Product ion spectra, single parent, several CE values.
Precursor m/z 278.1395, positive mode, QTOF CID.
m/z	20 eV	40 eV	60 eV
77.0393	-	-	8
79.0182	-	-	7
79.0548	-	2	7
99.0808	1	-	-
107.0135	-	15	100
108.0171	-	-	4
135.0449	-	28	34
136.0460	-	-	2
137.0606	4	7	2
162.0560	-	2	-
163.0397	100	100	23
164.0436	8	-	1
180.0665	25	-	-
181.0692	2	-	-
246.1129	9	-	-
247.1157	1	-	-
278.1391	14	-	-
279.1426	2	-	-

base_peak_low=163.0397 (C9H7O3+); base_peak_high=107.0135 (C6H3O2+)
1. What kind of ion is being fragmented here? [M+H]+
2. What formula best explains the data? C15H19NO4
3. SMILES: C1CC1C(COC)NC(=O)c1ccc2c(c1)OCCO2
